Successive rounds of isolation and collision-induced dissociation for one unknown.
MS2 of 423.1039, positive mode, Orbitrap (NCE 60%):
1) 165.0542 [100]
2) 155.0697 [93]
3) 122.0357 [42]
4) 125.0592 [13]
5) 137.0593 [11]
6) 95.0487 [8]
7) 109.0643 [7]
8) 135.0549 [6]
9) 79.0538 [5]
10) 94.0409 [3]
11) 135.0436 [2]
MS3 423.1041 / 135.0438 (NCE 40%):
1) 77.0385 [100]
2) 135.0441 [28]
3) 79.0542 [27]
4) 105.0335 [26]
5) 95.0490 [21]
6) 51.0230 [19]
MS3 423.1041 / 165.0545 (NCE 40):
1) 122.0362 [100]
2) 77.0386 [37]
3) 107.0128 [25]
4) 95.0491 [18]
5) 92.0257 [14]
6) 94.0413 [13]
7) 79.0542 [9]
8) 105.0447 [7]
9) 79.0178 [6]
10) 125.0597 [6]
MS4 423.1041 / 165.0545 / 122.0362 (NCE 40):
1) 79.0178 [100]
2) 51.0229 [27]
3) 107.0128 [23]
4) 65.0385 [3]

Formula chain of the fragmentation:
C19H23N2O5S2+, minus C11H16N2O3S2 gives C8H7O2+
C19H23N2O5S2+, minus C10H14N2O2S2 gives C9H9O3+, minus C2H3O gives C7H6O2+
- Which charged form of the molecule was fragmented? [M+H]+
- MolecularFormula: C19H22N2O5S2
- Annotation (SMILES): COc1cc(OC)cc(C(=O)N2CC3CC2CC3NS(=O)(=O)c2cccs2)c1
